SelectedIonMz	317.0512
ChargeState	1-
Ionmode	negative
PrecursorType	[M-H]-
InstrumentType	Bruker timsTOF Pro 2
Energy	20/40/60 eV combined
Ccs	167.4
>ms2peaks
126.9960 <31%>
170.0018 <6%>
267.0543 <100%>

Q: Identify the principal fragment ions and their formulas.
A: 267.0543 C12H12ClN2O3-; 170.0018 C7H5ClNO2-
Q: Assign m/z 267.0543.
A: C12H12ClN2O3-
Q: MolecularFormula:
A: C13H13ClF2N2O3
Q: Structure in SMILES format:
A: FC(F)Oc1ccc(Cl)cc1C(=O)NC1CCC(=O)NC1
